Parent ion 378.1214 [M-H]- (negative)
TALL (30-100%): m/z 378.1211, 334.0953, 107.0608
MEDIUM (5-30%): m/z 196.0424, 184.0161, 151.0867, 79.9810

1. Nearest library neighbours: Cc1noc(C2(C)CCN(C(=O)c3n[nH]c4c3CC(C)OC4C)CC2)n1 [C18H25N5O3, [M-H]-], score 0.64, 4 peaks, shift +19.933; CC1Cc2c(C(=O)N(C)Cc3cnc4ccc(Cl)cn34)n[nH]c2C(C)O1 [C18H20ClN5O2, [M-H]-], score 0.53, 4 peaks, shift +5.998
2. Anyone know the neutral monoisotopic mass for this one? 379.1299
3. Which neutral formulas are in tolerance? C13H23Cl2N7O2 (-0.9 ppm), C11H18F5N5O4 (+2.1 ppm), C18H22ClN3O4 (-3.2 ppm), C9H24ClFN7O4P (-3.5 ppm); 54 CHNOPSFCl formulas within 5 ppm
4. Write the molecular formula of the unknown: C18H22ClN3O4
5. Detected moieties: amide; methoxy; benzene ring; pyrazole; aryl chloride
6. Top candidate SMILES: COc1cc(CNC(=O)c2n[nH]c3c2CC(C)OC3C)cc(Cl)c1OC
7. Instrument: Orbitrap ID-X
8. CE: NCE 30%
